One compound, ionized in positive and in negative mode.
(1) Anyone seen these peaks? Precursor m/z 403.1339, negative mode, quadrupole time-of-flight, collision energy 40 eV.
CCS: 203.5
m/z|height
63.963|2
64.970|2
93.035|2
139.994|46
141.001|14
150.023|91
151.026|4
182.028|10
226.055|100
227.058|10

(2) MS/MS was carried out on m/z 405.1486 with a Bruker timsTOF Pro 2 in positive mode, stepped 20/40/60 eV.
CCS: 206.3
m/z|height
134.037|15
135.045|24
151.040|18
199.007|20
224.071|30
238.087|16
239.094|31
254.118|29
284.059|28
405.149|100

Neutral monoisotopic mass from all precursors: 404.1412 from 403.1339 as [M-H]-, 404.1413 from 405.1486 as [M+H]+.
Anyone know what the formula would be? C20H24N2O5S. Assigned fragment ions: from the [M+H]+ precursor, 284.059 C12H14NO5S+, 254.118 C16H16NO2+, 238.087 C15H12NO2+, 199.007 C8H7O4S+, 135.045 C8H7O2+. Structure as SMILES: c1cc(OC)c(C(=O)Nc2cc(C)cc(C)c2)cc1S(=O)(=O)N1CCOCC1.
